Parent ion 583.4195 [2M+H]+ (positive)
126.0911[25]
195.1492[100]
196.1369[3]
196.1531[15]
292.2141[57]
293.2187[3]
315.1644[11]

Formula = C15H25N5O
Fragments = 292.2141 C15H26N5O+; 195.1492 C11H19N2O+; 126.0911 C7H12NO+
Smiles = C(C)c1nncn1CCNC(=O)C1CCCNC1C1CC1
Instrument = Bruker timsTOF Pro 2
Collision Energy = 40 eV
Ccs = 239.0
